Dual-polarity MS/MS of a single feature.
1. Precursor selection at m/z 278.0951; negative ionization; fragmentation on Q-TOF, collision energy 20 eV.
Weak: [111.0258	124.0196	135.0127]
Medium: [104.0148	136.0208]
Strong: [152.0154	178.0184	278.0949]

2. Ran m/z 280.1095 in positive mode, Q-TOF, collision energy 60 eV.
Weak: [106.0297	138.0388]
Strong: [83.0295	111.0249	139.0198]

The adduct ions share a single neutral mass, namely 279.1024 from 278.0951 as [M-H]-; 279.1022 from 280.1095 as [M+H]+.
Molecular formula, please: C13H14FN3O3
Dominant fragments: from the [M+H]+ precursor, 111.0249 C6H4FO+; 83.0295 C5H4F+
Give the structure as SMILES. CC(=O)NC(C)(C)c1noc(-c2ccc(O)cc2F)n1
